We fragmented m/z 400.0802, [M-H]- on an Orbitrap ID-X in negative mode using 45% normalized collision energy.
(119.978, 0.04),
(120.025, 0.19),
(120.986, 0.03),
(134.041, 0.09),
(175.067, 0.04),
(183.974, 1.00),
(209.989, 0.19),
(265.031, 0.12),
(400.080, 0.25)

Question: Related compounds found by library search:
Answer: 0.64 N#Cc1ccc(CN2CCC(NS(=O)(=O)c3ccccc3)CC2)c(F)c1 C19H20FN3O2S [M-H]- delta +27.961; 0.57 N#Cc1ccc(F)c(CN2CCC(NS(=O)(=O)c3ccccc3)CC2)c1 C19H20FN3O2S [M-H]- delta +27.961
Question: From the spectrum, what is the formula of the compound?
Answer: C19H17ClFN5S
Question: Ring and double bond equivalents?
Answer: 13
Question: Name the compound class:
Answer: Organoheterocyclic compounds > Piperidines > Benzylpiperidines
Question: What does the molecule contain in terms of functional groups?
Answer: tertiary amine; nitrile; benzene ring; piperidine; thiophene; pyrimidine; aryl fluoride
Question: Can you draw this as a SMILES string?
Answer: N#Cc1cc(CN2CCC(Nc3ncnc4sc(Cl)cc34)CC2)ccc1F
